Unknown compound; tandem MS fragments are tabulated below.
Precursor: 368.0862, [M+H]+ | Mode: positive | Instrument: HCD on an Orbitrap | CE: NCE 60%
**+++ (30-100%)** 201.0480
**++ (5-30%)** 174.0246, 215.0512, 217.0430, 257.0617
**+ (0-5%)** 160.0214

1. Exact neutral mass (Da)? 367.0791
2. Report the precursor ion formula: C19H15FN3O2S+
3. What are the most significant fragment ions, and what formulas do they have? 160.0214 C9H6NS+
4. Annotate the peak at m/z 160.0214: C9H6NS+
5. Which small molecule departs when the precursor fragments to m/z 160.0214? C10H9FN2O2
6. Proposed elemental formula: C19H14FN3O2S
7. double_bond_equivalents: 14
8. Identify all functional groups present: benzene ring, thiazole, aryl fluoride
9. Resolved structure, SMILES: n1c(-c2cccc(-c3noc(COc4ccc(F)cc4)n3)c2)csc1C
